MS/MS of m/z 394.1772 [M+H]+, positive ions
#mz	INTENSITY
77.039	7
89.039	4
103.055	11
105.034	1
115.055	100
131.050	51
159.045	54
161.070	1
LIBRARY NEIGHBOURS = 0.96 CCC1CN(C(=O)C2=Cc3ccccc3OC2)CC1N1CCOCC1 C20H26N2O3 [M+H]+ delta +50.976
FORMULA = C22H23N3O4
FRAGMENTS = 159.045 C10H7O2+, 131.050 C9H7O+, 115.055 C9H7+, 103.055 C8H7+, 89.039 C7H5+, 77.039 C6H5+
RDBE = 13
SMILES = O=C(CCN(CC)C(=O)C1=Cc2ccccc2OC1)Nc1ccc(C(N)=O)cc1
INSTRUMENT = Bruker timsTOF Pro 2
COLLISION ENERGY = 60 eV
CCS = 206.7
